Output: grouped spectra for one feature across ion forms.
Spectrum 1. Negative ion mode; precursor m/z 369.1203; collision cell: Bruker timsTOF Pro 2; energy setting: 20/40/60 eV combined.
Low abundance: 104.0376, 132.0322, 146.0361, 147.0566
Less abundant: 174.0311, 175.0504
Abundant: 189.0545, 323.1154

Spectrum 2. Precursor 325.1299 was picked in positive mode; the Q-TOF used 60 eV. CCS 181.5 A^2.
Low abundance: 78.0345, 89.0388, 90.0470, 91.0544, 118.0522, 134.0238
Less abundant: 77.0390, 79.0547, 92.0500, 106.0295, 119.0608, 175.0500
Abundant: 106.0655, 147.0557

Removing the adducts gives 324.1221 from 369.1203 as [M+HCOO]-; 324.1226 from 325.1299 as [M+H]+.
1. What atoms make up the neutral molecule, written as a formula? C17H16N4O3
2. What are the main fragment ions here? from the [M+HCOO]- precursor, 323.1154 C17H15N4O3-, 175.0504 C9H7N2O2-, 174.0311 C8H4N3O2-, 147.0566 C8H7N2O-
3. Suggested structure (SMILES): Cn1cc(C(=O)NCc2ccc(C(N)=O)cc2)c(-c2ccoc2)n1
4. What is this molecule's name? N-[(4-carbamoylphenyl)methyl]-3-(furan-3-yl)-1-methyl-1H-pyrazole-4-carboxamide
